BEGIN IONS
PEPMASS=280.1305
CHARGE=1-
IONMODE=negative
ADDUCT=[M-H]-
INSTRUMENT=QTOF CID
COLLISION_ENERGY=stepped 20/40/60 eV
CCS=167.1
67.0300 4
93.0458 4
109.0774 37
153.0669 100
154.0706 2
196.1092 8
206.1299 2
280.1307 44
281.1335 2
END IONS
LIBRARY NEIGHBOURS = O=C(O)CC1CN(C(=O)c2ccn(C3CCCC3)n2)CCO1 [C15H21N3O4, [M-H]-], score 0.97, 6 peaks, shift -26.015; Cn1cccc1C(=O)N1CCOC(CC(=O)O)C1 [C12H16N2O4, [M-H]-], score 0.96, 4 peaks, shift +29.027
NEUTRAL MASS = 281.1376
FORMULA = C13H19N3O4
SMILES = CC(C)n1ccc(C(=O)N2CCOC(CC(=O)O)C2)n1
